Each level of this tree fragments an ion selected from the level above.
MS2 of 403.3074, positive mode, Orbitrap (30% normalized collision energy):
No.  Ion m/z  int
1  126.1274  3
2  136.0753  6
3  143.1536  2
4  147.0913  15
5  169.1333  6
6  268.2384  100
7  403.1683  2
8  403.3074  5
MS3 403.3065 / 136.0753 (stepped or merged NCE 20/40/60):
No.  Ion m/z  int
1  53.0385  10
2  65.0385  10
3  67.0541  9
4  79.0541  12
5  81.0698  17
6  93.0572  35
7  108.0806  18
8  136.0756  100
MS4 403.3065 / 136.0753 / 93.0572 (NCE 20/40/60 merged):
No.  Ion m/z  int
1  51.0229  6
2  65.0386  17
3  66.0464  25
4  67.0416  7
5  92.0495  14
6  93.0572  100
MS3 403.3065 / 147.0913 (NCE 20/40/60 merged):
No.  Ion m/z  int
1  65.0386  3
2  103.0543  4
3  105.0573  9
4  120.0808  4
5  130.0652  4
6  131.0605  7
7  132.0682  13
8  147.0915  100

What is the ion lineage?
C23H39N4O2+, minus C15H29N3O gives C8H10NO+, minus C2H3O gives C6H7N+
C23H39N4O2+, minus C14H28N2O2 gives C9H11N2+
adduct: [M+H]+
formula: C23H38N4O2
smiles: Cc1[nH]c(C(=O)N2CCC(CC(=O)NCCN3CCCCCC3)CC2)c(C)c1C
name: N-[2-(azepan-1-yl)ethyl]-2-[1-(3,4,5-trimethyl-1H-pyrrole-2-carbonyl)piperidin-4-yl]acetamide
